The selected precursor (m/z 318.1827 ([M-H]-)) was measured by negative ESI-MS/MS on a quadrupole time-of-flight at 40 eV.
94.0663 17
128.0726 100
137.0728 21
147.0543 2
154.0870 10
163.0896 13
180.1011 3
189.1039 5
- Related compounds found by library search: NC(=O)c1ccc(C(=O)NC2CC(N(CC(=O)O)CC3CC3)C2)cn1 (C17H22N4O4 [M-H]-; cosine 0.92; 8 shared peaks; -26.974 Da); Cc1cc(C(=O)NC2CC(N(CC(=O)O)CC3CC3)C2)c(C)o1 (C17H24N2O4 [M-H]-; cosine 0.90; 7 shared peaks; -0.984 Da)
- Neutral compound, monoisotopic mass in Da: 319.1896
- Which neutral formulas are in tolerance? C10H25N9OS (-0.9 ppm), C17H25N3O3 (+1.2 ppm), C15H27F2N3S (+1.9 ppm), C14H29N3O3S (-9.4 ppm); 16 CHNOPSFCl formulas within 10 ppm
- Neutral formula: C17H25N3O3
- Which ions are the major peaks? 163.0896 C9H11N2O-, 154.0870 C8H12NO2-, 137.0728 C7H9N2O-, 128.0726 C6H10NO2-, 94.0663 C6H8N-
- Structure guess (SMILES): Cc1ccc(C(=O)NC2CC(N(CC(=O)O)CC3CC3)C2)n1C
- Can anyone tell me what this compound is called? 2-[(cyclopropylmethyl)[3-(1,5-dimethyl-1H-pyrrole-2-amido)cyclobutyl]amino]acetic acid
